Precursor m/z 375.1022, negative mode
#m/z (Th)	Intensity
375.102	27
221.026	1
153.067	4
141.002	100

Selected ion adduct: [M-H]-. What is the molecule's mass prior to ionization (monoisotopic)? 376.1093. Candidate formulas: C18H20N2O5S (+0.5 ppm), C10H19ClF6N4O2 (-1.6 ppm), C11H23ClFN4O5P (+4.3 ppm), C15H30Cl2O2S2 (+8.1 ppm), C11H20ClF3N6OS (+9.3 ppm); 138 CHNOPSFCl formulas within 10 ppm. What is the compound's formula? C18H20N2O5S. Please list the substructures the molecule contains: amide, sulfone, benzene ring, furan. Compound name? 5-[(benzenesulfonyl)methyl]-N-(2-carbamoylcyclopentyl)furan-2-carboxamide. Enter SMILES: NC(=O)C1CCCC1NC(=O)c1ccc(CS(=O)(=O)c2ccccc2)o1. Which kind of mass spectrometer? Bruker timsTOF Pro 2. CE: 20 eV. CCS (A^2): 189.5.
